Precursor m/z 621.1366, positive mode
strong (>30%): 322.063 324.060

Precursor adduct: [2M+Na]+. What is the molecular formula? C14H15ClFNO3. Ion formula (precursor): C28H30Cl2F2N2NaO6+. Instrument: Bruker timsTOF Pro 2. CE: stepped 20/40/60 eV. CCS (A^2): 224.0.
